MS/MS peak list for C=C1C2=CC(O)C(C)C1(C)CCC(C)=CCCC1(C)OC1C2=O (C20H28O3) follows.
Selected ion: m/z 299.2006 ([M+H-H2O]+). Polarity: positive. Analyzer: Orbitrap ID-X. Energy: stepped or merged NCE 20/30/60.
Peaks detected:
55.054[12]
67.054[13]
81.070[14]
91.054[16]
93.070[13]
95.085[21]
105.070[21]
119.085[22]
131.085[13]
145.101[14]
171.117[11]
173.133[22]
253.196[15]
271.206[11]
281.191[24]
299.201[100]
